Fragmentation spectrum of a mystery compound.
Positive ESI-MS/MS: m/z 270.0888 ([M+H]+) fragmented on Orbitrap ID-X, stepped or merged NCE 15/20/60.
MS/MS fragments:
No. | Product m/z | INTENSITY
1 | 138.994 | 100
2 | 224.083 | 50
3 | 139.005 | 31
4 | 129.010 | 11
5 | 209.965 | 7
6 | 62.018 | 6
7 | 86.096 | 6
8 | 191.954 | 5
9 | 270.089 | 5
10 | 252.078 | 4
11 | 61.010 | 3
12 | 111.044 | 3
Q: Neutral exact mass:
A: 269.0819
Q: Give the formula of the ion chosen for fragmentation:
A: C13H17ClNO3+
Q: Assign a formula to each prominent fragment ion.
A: 252.078 C13H15ClNO2+, 224.083 C12H15ClNO+, 138.994 C7H4ClO+, 86.096 C5H12N+
Q: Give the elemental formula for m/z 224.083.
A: C12H15ClNO+
Q: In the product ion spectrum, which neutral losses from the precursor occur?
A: H2O (water) to 252.078; CH2O2 (formic acid (or H2O + CO)) to 224.083
Q: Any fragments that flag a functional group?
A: 86.096 = leucine/isoleucine immonium
Q: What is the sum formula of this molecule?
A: C13H16ClNO3
Q: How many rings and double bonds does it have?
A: 6
Q: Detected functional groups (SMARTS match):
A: carboxylic acid, amide, benzene ring, aryl chloride
Q: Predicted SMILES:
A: CC(C)CC(NC(=O)c1ccccc1Cl)C(=O)O
